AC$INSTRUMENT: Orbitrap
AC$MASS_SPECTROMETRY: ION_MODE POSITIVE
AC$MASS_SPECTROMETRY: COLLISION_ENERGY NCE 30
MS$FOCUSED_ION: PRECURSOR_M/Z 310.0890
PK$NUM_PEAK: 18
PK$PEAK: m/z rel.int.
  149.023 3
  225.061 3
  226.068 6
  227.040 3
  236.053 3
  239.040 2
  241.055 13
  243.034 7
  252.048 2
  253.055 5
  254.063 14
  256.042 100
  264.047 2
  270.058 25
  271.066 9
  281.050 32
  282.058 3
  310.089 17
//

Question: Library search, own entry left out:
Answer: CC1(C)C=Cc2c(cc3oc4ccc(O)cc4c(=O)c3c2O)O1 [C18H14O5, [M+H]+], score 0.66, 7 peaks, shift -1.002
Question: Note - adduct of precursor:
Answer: [M+H]+
Question: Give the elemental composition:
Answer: C18H15NO2S
Question: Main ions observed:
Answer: 281.050 C16H11NO2S+, 270.058 C15H12NO2S+, 256.042 C14H10NO2S+, 254.063 C15H12NOS+, 241.055 C14H11NOS+
Question: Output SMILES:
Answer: C#CCOc1ccc(-c2nc3ccccc3s2)cc1OCC
